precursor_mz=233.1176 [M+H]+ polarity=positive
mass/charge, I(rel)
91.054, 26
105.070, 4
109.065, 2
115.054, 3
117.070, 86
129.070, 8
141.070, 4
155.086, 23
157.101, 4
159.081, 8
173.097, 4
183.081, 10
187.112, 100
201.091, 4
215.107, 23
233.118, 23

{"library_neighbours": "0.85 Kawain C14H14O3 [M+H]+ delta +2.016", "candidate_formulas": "C7H16N6OS (-1.3 ppm), C14H16O3 (+1.6 ppm), C12H18F2S (+2.6 ppm), C11H17FO4 (-3.3 ppm)", "formula": "C14H16O3", "neutral_losses": "H2O (water) to 215.107, CH2O2 (formic acid (or H2O + CO)) to 187.112", "diagnostic_ions": "91.054 = benzyl/tropylium", "smiles": "COC1=CC(=O)OC(CCc2ccccc2)C1", "name": "Dihydrokavain", "main_genus": "Piper", "instrument": "Orbitrap ID-X", "collision_energy": "NCE 20%"}
